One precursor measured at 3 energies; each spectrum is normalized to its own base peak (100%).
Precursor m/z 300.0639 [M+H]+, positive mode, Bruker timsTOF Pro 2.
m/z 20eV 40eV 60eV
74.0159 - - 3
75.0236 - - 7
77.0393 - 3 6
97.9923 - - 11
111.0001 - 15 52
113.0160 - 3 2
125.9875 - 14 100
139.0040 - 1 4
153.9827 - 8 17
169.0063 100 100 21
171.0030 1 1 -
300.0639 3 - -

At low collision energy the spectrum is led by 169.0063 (C8H6ClO2+); at high energy, 125.9875 (C6H3ClO+) takes over.
What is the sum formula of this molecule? C13H14ClNO5. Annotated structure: COc1ccc(Cl)cc1C(=O)N1CCOC(C(=O)O)C1.
